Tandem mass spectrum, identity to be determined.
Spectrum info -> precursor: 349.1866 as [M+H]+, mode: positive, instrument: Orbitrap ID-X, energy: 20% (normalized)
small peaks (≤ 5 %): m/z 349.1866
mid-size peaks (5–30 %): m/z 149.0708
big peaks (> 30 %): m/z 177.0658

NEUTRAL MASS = 348.1798
PRECURSOR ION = C17H25N4O4+
FRAGMENTS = 177.0658 C9H9N2O2+, 149.0708 C8H9N2O+
FORMULA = C17H24N4O4
RDBE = 8
GROUPS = amide, carbamate, piperidine
SMILES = CCOC(=O)N1CCC(NC(=O)Cn2nc(C3CC3)ccc2=O)CC1
